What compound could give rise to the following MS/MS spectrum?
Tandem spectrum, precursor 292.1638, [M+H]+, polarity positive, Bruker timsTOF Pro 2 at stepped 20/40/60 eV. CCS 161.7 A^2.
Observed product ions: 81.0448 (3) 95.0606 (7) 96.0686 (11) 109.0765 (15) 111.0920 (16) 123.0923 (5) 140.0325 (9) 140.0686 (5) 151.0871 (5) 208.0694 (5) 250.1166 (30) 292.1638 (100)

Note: [M+H]+ assumed; M = 292.1638 - 1.0073 = 291.1565 Da.
Got 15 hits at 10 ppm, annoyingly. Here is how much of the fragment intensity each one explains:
C13H20F3N3O +2.3 ppm, 100%
C11H17N9O +3.2 ppm, 92%
C11H25N5S2 +4.8 ppm, 83%
Formula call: C13H20F3N3O | +2.3 ppm | RDBE 4
Peak-by-peak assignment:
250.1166 C10H15F3N3O+, loss of propene (C3H6)
140.0325 C4H5F3NO+, loss of C9H16N2
111.0920 C6H11N2+, loss of C7H10F3NO
109.0765 C6H9N2+, loss of C7H12F3NO
96.0686 C5H8N2+, loss of C8H13F3NO
Fragment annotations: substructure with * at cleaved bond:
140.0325 *CC(=O)N(*)CC(F)(F)F
111.0920 *n1ccnc1C(C)C
109.0765 *n1ccnc1C(C)C
Compound: CC(C)c1nccn1CC(=O)N(CC(F)(F)F)C(C)C; Formula: C13H20F3N3O
Heads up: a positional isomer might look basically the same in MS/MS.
